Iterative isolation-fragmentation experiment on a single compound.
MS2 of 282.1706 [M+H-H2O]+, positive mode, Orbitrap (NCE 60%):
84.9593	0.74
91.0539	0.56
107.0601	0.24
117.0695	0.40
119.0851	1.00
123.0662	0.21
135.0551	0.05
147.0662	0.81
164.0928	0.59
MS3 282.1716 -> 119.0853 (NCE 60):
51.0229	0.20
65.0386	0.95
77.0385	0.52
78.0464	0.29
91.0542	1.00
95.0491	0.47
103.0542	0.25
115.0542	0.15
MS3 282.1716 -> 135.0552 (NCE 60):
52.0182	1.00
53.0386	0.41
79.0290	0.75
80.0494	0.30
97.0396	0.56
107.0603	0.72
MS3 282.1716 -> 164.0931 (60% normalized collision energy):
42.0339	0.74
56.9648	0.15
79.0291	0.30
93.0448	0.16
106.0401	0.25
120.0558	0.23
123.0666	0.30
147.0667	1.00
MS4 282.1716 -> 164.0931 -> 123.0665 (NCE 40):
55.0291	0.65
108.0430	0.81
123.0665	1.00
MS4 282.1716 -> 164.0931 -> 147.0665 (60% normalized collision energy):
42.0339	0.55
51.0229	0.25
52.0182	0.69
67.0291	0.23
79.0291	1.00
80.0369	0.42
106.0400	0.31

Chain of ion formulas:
C16H20N5+ -(C9H10)-> C7H10N5+ -(C2H3N)-> C5H7N4+
C16H20N5+ -(C9H10)-> C7H10N5+ -(H3N)-> C7H7N4+
Question: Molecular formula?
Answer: C16H21N5O
Question: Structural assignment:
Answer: Cn1ccc(-c2[nH]ncc2C(=O)NC2CC23CCCCC3)n1
